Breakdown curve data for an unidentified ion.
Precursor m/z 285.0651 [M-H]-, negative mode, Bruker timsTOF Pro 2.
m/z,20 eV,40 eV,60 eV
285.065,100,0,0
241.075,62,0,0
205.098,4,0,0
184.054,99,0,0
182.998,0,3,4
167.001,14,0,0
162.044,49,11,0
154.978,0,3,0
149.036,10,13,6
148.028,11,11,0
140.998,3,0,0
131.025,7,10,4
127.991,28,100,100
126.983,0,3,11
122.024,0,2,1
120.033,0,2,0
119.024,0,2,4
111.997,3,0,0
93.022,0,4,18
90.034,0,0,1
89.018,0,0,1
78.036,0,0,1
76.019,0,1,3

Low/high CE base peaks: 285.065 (C12H14ClN2O4-) / 127.991 (C5H3ClNO-).
- Identify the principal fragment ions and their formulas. 241.075 C11H14ClN2O2-; 184.054 C9H11ClNO-; 167.001 C7H4ClN2O-; 162.044 C8H6N2O2-; 149.036 C7H5N2O2-; 148.028 C7H4N2O2-; 131.025 C7H3N2O-; 127.991 C5H3ClNO-
- Formula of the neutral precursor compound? C12H15ClN2O4
- Any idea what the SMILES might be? CC(C)COc1ncc(C(=O)NCC(=O)O)cc1Cl
